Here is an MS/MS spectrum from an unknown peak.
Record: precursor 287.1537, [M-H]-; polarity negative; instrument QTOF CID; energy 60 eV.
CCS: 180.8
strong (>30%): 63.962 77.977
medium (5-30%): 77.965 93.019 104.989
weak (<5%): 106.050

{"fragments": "77.977 CH2O2S-, 77.965 NO2S-, 63.962 O2S-", "formula": "C12H24N4O2S", "smiles": "CC(NS(=O)(=O)CC(C)C(C)(C)C)c1nncn1C"}
